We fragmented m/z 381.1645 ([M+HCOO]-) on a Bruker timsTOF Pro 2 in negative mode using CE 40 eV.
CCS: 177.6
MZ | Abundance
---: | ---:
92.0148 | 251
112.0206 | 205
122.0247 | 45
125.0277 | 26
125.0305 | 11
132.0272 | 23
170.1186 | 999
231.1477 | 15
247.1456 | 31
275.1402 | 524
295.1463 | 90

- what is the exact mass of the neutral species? 336.1661
- Interpreted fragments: 295.1463 C15H20FN2O3-, 275.1402 C15H19N2O3-, 247.1456 C14H19N2O2-, 170.1186 C9H16NO2-, 122.0247 C6H4NO2-, 112.0206 C5H3FNO-
- Which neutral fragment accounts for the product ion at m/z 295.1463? CH4F2O2
- What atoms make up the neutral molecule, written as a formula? C15H23F3N2O3
- Structure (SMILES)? CC(C)(C(=O)N1CC(C(N)=O)C(C(F)(F)F)C1)C1CCOCC1
